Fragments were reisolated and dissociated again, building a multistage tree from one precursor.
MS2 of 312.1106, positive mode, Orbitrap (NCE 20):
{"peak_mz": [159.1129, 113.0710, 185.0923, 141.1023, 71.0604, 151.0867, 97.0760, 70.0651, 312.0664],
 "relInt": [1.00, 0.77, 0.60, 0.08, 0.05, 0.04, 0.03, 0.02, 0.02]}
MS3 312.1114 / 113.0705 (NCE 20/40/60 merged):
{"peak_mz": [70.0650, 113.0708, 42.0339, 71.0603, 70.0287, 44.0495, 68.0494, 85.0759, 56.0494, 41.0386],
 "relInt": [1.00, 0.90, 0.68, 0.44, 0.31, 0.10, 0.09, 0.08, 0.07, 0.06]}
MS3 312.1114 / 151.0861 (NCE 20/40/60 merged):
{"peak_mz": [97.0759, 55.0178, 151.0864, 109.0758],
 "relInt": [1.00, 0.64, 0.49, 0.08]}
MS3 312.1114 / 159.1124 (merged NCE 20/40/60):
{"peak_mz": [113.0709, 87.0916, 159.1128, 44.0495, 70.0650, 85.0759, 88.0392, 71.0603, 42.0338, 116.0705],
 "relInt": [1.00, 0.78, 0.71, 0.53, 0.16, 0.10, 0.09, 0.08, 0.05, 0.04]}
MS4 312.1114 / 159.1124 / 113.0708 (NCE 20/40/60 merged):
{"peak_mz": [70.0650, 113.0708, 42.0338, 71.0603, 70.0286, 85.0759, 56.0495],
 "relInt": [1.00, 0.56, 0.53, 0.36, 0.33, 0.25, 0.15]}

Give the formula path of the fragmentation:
C14H19ClN3O3+, minus C9H10ClNO2 gives C5H9N2O+
C14H19ClN3O3+, minus C6H8ClNO2 gives C8H11N2O+
C14H19ClN3O3+, minus C7H4ClNO gives C7H15N2O2+, minus C2H6O gives C5H9N2O+
- By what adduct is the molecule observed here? [M+H]+
- Best-fit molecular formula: C14H18ClN3O3
- Identity: ethyl 4-[(3-chlorophenyl)carbamoyl]piperazine-1-carboxylate
- Annotation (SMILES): CCOC(=O)N1CCN(C(=O)Nc2cccc(Cl)c2)CC1
